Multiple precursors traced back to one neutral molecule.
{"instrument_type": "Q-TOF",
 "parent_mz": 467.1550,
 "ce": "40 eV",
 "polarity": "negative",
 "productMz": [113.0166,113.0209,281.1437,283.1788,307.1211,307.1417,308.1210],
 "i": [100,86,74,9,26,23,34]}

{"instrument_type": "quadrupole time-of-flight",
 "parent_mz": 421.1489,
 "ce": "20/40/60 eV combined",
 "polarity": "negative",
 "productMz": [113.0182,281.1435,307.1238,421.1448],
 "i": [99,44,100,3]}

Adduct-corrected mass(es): 422.1568 from 467.1550 as [M+HCOO]-; 422.1562 from 421.1489 as [M-H]-.
Determine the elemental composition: C18H26N6O2S2. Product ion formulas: from the [M-H]- precursor, 307.1238 C14H19N4O2S-, 281.1435 C13H21N4OS-, 113.0182 C4H5N2S-. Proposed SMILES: c1sc(NC(=O)NCC2CCCC(CNC(=O)Nc3nc(C)cs3)C2)nc1C.
